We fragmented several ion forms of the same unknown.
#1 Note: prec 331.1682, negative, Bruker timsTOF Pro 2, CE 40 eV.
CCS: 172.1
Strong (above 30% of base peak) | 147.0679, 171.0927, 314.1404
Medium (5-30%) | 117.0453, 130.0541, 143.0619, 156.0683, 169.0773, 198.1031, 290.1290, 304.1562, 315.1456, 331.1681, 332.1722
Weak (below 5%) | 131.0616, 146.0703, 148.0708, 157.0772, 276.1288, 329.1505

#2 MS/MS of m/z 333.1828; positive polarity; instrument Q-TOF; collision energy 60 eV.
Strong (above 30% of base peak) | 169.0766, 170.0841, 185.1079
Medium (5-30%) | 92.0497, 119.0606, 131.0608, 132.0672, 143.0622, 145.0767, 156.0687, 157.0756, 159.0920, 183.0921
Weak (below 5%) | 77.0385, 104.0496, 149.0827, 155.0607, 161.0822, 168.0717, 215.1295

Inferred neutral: 332.1755 from 331.1682 as [M-H]-; 332.1755 from 333.1828 as [M+H]+
- Which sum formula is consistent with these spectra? C19H20N6
- Which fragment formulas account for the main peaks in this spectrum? from the [M-H]- precursor, 314.1404 C19H16N5-; 304.1562 C18H18N5-; 171.0927 C11H11N2-; 147.0679 C7H7N4-; 117.0453 C7H5N2-
- Which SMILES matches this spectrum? Cc1nnc(N2CCCC(c3nc4ccccc4[nH]3)C2)c(C#N)c1C
